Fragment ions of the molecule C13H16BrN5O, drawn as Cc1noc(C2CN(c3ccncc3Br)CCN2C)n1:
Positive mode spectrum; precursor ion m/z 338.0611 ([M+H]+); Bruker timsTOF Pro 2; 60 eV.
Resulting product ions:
BIG PEAKS, > 30 %: 184.9715
MID-SIZE PEAKS, 5–30 %: 196.9711,182.9554,172.9717,170.9683,157.9604,133.0768,132.0689,132.0556,131.0608,119.0612,118.0530,105.0457,94.0529,82.0659,79.0423
Ion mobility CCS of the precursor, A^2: 164.4
